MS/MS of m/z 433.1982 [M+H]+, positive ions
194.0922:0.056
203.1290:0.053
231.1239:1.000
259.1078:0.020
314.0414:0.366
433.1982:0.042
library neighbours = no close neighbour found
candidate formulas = C23H24N6O3 (-0.2 ppm), C23H29F5S (-0.2 ppm), C22H34ClFO3S (+1.9 ppm); 83 CHNOPSFCl formulas within 5 ppm
formula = C23H24N6O3
precursor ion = C23H25N6O3+
smiles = COc1ccccc1-c1ccc(=O)n(C2CN(C(=O)c3ccc(N4CCCC4)nn3)C2)n1
instrument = Orbitrap ID-X
collision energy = NCE 30
